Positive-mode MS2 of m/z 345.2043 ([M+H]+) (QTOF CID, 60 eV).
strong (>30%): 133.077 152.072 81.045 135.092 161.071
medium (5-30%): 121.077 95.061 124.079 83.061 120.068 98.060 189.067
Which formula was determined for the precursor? C17H25N6O2+
Fragment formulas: 161.071 C9H9N2O+; 152.072 C8H10NO2+; 135.092 C8H11N2+; 133.077 C8H9N2+; 121.077 C7H9N2+; 95.061 C5H7N2+; 83.061 C4H7N2+; 81.045 C4H5N2+
m/z 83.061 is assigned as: C4H7N2+
Suggest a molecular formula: C17H24N6O2
Functional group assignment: amide; lactam; imidazole; pyrazole
What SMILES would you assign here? CCN1C(=O)CCC(C(=O)N(C)Cc2cc[nH]n2)C1c1nccn1C
